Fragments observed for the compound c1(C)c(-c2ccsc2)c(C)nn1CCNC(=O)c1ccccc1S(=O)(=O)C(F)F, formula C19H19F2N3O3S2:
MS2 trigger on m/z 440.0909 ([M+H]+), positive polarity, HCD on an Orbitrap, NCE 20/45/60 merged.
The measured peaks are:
strong (>30%): 194.027 262.035 440.091
medium (5-30%): 105.033 117.057 147.068 150.001 151.992 168.011 168.995 170.991 178.056 179.064 198.002 218.008
weak (<5%): 205.080
